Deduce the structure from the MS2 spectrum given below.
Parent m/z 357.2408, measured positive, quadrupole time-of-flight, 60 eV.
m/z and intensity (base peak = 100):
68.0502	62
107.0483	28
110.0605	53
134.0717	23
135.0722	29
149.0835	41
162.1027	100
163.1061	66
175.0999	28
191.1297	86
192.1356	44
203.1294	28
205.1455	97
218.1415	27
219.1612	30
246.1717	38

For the [M+H]+ case the neutral comes to 357.2408 - 1.0073 = 356.2335 Da.
My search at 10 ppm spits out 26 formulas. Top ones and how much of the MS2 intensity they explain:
C16H29FN6O2 -0.2 ppm, 84%
C17H33N4O2P -1.7 ppm, 74%
C19H28N6O +3.0 ppm, 82%
C16H32N6OS -6.5 ppm, 70%
C18H32N2O5 +6.7 ppm, 65%
Candidate C19H28N6O preferred (+3.0 ppm, RDBE 9); candidates such as C16H29FN6O2 achieve the same coverage only with more heteroatom kinds.
Breaking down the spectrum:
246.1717 C13H20N5+, loss of C6H9NO
219.1612 C12H19N4+, loss of C7H10N2O
205.1455 C11H17N4+, loss of C8H12N2O
203.1294 C11H15N4+, loss of C8H14N2O
191.1297 C10H15N4+, loss of C9H14N2O
162.1027 C9H12N3+, loss of C10H17N3O
149.0835 C7H9N4+, loss of C12H20N2O
110.0605 C6H8NO+, loss of C13H21N5
68.0502 C4H6N+, loss of C15H23N5O
Result: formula C19H28N6O, SMILES Cc1noc(C)c1CN1CCN(c2ccnc(N3CCCCC3)n2)CC1
